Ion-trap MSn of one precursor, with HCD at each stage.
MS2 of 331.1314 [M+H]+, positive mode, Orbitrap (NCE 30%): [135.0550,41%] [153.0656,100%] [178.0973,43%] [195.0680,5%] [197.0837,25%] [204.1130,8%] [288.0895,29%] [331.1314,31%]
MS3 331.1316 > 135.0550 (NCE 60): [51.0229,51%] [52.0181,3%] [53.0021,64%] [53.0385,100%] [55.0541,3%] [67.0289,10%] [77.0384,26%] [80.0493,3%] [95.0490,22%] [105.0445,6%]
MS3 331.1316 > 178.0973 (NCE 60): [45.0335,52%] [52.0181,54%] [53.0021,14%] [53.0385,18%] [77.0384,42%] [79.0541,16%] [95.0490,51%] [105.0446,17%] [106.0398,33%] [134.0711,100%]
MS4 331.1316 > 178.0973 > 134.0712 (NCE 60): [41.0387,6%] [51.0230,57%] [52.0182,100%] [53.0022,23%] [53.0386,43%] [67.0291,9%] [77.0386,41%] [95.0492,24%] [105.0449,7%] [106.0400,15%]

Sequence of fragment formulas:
C17H20ClN4O+ -(C10H13ClN2)-> C7H7N2O+
C17H20ClN4O+ -(C8H8ClN)-> C9H12N3O+ -(C2H4O)-> C7H8N3+
Formula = C17H19ClN4O
Smiles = O=C(c1cc(C2CC2)[nH]n1)N1CCN(c2ccc(Cl)cc2)CC1
Name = 1-(4-CHLOROPHENYL)-4-(3-CYCLOPROPYL-1H-PYRAZOLE-5-CARBONYL)PIPERAZINE
